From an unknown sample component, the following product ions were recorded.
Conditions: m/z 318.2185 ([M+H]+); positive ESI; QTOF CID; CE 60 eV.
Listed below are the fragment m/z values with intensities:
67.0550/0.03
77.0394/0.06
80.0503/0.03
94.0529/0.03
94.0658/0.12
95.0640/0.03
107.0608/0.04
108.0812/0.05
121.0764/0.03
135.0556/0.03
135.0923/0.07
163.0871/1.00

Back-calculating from [M+H]+, 318.2185 - 1.0073 yields a neutral mass of 317.2112 Da.
Mass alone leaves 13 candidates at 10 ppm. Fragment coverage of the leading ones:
C11H27N9S +0.7 ppm, 24%
C18H27N3O2 +2.8 ppm, 91%
C13H28ClN7 +5.5 ppm, 80%
C11H24FN9O +7.7 ppm, 22%
C13H25F2N7 -8.6 ppm, 22%
C18H27N3O2 is favoured by the fragmentation data (+2.8 ppm; RDBE 7).
Top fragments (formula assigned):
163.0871 C9H11N2O+, loss of C9H17NO
135.0923 C8H11N2+, loss of C10H17NO2
108.0812 C7H10N+, loss of C11H18N2O2
107.0608 C6H7N2+, loss of C12H21NO2
94.0658 C6H8N+, loss of C12H20N2O2
94.0529 C5H6N2+, loss of C13H22NO2
77.0394 C6H5+, loss of C12H23N3O2
Q: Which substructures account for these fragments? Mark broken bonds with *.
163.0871 *C(=O)c1nc(C)n2c1CCCC2
135.0923 *c1nc(C)n2c1CCCC2
108.0812 *NC1CC(*)C12CCC2
Conclusion: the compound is CCOC1CC(NC(=O)c2nc(C)n3c2CCCC3)C12CCC2, formula C18H27N3O2.
